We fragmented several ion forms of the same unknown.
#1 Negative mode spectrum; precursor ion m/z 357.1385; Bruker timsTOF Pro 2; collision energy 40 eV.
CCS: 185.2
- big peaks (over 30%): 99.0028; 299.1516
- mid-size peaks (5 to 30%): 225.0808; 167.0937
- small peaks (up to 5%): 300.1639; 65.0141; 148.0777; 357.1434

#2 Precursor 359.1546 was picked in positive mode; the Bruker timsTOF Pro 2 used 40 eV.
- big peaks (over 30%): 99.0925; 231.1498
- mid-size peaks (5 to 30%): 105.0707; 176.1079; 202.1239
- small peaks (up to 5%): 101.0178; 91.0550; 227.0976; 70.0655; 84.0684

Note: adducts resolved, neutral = 358.1458 from 357.1385 as [M-H]-; 358.1473 from 359.1546 as [M+H]+.
Deduce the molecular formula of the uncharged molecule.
C18H22N4O2S
Fragment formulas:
from the [M+H]+ precursor, 231.1498 C14H19N2O+; 202.1239 C13H16NO+; 176.1079 C11H14NO+; 105.0707 C8H9+; 99.0925 C5H11N2+
Which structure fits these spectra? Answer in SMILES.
O=C(CN1CCN(C(=O)CCc2ccccc2)CC1)Nc1nccs1
Compound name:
2-[4-(3-phenylpropanoyl)piperazin-1-yl]-N-(1,3-thiazol-2-yl)acetamide
